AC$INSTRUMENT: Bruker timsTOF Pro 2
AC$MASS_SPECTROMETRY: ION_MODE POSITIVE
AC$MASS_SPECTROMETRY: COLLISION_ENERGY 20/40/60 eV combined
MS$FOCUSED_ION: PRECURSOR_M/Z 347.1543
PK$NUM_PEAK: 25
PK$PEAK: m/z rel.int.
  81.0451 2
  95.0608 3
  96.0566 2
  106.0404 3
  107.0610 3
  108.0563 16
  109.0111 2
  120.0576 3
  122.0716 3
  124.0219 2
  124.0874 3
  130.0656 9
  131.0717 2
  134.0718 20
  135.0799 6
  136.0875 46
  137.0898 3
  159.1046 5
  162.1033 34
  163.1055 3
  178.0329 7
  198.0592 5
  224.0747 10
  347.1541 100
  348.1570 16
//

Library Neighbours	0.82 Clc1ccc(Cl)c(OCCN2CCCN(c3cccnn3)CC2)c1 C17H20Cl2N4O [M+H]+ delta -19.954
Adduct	[M+H]+
Candidate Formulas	C10H22N10S2 (0.0 ppm), C11H28Cl2N6S (-0.9 ppm), C17H22N4O2S (+2.0 ppm), C22H19FN2O (-3.2 ppm), C18H23N2O3P (+6.9 ppm); 69 CHNOPSFCl formulas within 10 ppm
Formula	C17H22N4O2S
Precursor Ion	C17H23N4O2S+
Smiles	CCS(=O)(=O)c1ccccc1N1CCCN(c2cccnn2)CC1
